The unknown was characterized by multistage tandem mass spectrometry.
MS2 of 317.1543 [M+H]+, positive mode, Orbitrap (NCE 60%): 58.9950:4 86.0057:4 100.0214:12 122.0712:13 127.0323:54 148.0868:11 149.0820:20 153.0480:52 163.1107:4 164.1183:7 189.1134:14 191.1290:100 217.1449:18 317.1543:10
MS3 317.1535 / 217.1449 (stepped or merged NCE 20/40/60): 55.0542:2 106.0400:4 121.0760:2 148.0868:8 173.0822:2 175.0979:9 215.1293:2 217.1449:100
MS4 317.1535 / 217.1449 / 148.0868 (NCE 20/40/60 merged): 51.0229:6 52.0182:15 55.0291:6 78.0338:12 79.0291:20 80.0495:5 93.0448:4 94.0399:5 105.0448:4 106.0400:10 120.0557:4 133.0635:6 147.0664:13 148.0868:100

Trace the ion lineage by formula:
C15H21N6S+, minus C3H4N2S gives C12H17N4+, minus C4H7N gives C8H10N3+
1. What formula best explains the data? C15H20N6S
2. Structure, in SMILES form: c1cc(N2CCN(c3nccs3)CC2)nc(N2CCCC2)n1
3. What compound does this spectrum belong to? 2-(pyrrolidin-1-yl)-4-[4-(1,3-thiazol-2-yl)piperazin-1-yl]pyrimidine
